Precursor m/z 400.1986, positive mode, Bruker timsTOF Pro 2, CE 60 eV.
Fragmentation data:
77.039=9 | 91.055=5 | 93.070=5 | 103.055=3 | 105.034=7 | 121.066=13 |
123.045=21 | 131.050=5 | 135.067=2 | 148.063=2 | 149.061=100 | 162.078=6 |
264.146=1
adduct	[M+H]+
formula	C20H25N5O4
smiles	CN(Cc1ccc2c(c1)OCCO2)c1ncnc2c1ncn2CC(C)(CO)CO
